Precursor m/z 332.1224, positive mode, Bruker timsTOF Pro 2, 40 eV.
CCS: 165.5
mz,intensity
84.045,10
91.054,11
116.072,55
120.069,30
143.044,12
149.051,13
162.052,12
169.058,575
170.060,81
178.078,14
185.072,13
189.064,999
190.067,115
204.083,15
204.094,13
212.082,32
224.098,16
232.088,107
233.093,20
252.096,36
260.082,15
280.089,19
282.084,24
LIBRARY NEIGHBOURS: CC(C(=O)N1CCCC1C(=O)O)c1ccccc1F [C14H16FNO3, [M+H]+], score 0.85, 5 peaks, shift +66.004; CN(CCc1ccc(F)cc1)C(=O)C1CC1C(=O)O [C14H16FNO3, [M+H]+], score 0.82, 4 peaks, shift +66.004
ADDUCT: [M+H]+
CANDIDATE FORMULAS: C14H16F3N3O3 (+2.3 ppm), C12H13N9O3 (+3.0 ppm), C13H22N3O3PS (+9.6 ppm), C19H16F3NO (-9.9 ppm), C13H24ClF2NO2S (-10.0 ppm); 58 CHNOPSFCl formulas within 10 ppm
FORMULA: C14H16F3N3O3
FRAGMENTS: 232.088 C12H11FN3O+; 189.064 C8H8F3N2+; 169.058 C8H7F2N2+
SMILES: COC(=O)C1(NC(=O)C2CCc3[nH]nc(C(F)(F)F)c3C2)CC1
